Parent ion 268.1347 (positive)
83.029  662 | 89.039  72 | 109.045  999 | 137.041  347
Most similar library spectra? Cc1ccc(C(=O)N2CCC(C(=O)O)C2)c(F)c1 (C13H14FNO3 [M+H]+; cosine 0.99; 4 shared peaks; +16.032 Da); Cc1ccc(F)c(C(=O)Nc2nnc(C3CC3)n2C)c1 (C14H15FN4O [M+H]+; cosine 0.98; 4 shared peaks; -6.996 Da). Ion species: [M+H]+. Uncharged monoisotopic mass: 267.1271. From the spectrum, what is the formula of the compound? C14H18FNO3. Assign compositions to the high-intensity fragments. 137.041 C8H6FO+; 109.045 C7H6F+; 89.039 C7H5+. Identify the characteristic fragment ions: 109.045 = fluorobenzyl. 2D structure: Fc1cc(C)ccc1C(=O)N(CC(=O)O)C(C)CC. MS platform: Bruker timsTOF Pro 2. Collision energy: 60 eV. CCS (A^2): 156.2.
